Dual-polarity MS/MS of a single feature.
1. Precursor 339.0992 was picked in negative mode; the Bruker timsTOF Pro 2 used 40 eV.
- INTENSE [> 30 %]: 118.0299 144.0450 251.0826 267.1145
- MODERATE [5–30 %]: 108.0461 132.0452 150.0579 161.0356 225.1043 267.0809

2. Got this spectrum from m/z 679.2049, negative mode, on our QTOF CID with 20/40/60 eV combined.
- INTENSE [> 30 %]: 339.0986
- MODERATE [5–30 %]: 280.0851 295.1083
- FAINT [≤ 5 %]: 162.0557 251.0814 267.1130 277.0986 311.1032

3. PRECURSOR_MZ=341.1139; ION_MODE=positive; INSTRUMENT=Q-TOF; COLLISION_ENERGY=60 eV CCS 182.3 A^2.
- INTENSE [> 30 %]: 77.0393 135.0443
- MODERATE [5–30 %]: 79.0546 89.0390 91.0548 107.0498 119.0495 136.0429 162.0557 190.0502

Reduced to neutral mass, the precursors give 340.1065 from 339.0992 as [M-H]-, 340.1061 from 679.2049 as [2M-H]-, 340.1066 from 341.1139 as [M+H]+.
formula	C18H16N2O5
fragments	from the [2M-H]- precursor, 339.0986 C18H15N2O5-; 295.1083 C17H15N2O3-
name	3-{[(2-methyl-3-oxo-3,4-dihydro-2H-1,4-benzoxazin-8-yl)formamido]methyl}benzoic acid
smiles	CC1Oc2c(cccc2C(=O)NCc2cccc(C(=O)O)c2)NC1=O
